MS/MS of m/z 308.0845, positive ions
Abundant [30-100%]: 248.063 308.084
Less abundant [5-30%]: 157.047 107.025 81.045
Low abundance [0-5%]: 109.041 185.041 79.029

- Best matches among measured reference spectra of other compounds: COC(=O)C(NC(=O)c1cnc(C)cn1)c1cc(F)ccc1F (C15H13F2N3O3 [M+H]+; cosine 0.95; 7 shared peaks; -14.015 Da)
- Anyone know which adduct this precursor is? [M+H]+
- Molecular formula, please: C14H11F2N3O3
- Formula, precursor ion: C14H12F2N3O3+
- Major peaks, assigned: 248.063 C12H8F2N3O+; 157.047 C8H7F2O+; 81.045 C4H5N2+
- Number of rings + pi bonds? 10
- Functional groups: ester, amide, methoxy, benzene ring, aryl fluoride
- Which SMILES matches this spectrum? COC(=O)C(NC(=O)c1cnccn1)c1cc(F)ccc1F
- Instrument: Bruker timsTOF Pro 2
- Collision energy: 20 eV
- Collision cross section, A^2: 162.4
